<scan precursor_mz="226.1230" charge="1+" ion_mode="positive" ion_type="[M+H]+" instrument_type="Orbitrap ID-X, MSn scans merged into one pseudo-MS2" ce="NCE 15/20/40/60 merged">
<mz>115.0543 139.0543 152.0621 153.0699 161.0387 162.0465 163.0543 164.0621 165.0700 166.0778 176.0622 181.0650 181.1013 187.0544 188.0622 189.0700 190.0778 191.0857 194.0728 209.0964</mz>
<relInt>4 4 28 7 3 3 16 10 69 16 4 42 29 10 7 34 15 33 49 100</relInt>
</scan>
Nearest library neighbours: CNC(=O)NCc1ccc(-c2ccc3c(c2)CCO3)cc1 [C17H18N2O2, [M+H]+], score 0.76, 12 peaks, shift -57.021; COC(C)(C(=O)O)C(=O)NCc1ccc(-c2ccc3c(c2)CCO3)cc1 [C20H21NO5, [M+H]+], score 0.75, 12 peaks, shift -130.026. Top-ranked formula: C15H15NO. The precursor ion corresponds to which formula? C15H16NO+. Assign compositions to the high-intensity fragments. 209.0964 C15H13O+; 194.0728 C14H10O+; 191.0857 C15H11+; 181.1013 C14H13+; 181.0650 C13H9O+; 166.0778 C13H10+; 165.0700 C13H9+; 152.0621 C12H8+. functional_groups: phenol; primary amine; benzene ring. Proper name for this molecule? OG-L002. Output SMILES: NC1CC1c1ccc(-c2cccc(O)c2)cc1.
